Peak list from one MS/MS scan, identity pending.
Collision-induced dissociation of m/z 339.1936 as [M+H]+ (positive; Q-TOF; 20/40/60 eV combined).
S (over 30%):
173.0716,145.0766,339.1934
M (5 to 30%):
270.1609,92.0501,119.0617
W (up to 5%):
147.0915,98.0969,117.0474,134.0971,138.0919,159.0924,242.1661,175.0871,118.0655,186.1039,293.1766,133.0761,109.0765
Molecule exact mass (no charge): 338.1855. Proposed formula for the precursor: C18H23N6O+. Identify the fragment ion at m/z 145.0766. C9H9N2+. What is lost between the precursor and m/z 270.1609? C2H3N3. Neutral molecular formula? C18H22N6O. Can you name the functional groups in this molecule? tertiary amine; pyridine; piperidine; pyrimidine. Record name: 6-methyl-2-({4-[(1H-1,2,3-triazol-1-yl)methyl]piperidin-1-yl}methyl)-4H-pyrido[1,2-a]pyrimidin-4-one. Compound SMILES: c1c(CN2CCC(Cn3ccnn3)CC2)nc2cccc(C)n2c1=O.
